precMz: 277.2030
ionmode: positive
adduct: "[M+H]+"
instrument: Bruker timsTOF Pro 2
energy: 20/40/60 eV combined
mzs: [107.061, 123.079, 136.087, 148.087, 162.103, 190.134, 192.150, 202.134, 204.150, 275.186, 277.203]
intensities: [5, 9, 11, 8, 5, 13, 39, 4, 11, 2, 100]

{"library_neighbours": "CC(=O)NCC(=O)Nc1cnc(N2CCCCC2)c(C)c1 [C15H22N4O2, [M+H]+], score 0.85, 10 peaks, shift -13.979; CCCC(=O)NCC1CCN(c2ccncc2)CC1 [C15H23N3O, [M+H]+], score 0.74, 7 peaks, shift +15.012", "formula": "C15H24N4O", "fragments": "204.150 C12H18N3+, 192.150 C11H18N3+, 190.134 C11H16N3+", "smiles": "Cc1cc(NC(=O)CN(C)C)cnc1N1CCCCC1"}
